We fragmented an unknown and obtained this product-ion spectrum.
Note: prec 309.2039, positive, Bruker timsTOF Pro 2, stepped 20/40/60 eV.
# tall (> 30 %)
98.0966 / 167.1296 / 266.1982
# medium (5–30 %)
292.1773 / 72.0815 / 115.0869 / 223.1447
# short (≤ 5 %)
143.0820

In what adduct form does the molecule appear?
[M+H]+
What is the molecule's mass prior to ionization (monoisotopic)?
308.1961
PRECURSOR_FORMULA:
C14H25N6O2+
What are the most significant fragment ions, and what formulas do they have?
292.1773 C14H22N5O2+, 266.1982 C13H24N5O+, 223.1447 C12H19N2O2+, 167.1296 C8H15N4+, 143.0820 C6H11N2O2+, 115.0869 C5H11N2O+, 98.0966 C6H12N+, 72.0815 C4H10N+
Looking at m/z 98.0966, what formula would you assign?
C6H12N+
Can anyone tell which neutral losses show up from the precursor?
H3N (ammonia) to 292.1773, CHNO (isocyanic acid) to 266.1982
What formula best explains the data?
C14H24N6O2
Anyone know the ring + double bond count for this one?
6
List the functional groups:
amide; urea; piperidine
SMILES:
CCCC(NC(N)=O)C(=O)N1CCC(Cn2cncn2)CC1
